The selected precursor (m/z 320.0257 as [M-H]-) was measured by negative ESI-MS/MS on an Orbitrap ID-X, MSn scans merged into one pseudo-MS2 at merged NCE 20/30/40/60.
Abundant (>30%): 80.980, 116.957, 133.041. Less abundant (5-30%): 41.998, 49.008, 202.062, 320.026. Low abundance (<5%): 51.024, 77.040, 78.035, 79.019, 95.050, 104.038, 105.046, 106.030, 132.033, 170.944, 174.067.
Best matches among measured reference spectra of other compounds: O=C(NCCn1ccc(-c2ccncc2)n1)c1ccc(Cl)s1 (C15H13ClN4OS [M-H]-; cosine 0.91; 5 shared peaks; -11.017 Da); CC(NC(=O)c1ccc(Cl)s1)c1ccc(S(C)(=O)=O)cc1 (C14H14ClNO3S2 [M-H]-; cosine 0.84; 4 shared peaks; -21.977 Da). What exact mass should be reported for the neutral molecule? 321.0339. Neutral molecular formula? C14H12ClN3O2S. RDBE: 10. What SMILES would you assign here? O=C(NCCn1cc(-c2ccoc2)cn1)c1ccc(Cl)s1.
